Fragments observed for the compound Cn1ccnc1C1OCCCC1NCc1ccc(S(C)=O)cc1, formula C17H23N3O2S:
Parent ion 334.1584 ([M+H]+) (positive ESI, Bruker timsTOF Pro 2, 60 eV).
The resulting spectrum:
+++ (>30%): m/z 138.014 / 107.049 / 96.068 / 95.061
++ (5-30%): m/z 165.103 / 137.108 / 137.071 / 136.088 / 135.092 / 123.055 / 121.076 / 111.056 / 110.075 / 110.019 / 109.076 / 90.047 / 89.038 / 83.060 / 81.045
CCS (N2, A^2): 172.0
